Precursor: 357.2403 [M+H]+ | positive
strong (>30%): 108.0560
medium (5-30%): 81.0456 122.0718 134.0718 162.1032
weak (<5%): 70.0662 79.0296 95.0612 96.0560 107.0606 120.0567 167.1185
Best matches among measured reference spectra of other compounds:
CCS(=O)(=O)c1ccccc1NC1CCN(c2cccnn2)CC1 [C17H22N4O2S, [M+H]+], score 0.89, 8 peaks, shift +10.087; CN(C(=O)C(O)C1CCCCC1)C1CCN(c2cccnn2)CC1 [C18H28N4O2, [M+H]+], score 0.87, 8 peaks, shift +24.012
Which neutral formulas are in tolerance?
C11H30ClFN10 (+0.8 ppm), C21H31F3O (+0.9 ppm), C19H28N6O (+1.6 ppm), C12H33N6O4P (+8.2 ppm); 27 CHNOPSFCl formulas within 10 ppm
Formula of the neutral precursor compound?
C19H28N6O
Q: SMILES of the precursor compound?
Cn1nccc1C1OCCCC1CNC1CCN(c2cccnn2)CC1
Which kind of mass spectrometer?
Bruker timsTOF Pro 2
Collision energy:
60 eV
Collision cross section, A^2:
179.4
